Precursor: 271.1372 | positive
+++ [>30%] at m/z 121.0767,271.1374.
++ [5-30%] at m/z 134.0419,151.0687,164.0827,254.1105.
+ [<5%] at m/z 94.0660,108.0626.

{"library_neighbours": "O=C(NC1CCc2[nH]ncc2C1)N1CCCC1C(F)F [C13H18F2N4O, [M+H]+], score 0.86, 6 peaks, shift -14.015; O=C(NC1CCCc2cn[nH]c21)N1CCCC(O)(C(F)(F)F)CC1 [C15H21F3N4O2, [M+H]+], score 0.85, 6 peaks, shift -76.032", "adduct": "[M+H]+", "formula": "C12H16F2N4O", "fragments": "254.1105 C12H14F2N3O+; 164.0827 C8H10N3O+; 134.0419 C5H6F2NO+", "groups": "urea, pyrrolidine, pyrazole", "smiles": "C(=O)(NC1CCc2[nH]ncc2C1)N1CCC(F)(F)C1", "instrument": "Bruker timsTOF Pro 2", "collision_energy": "20 eV", "ccs": "166.1"}
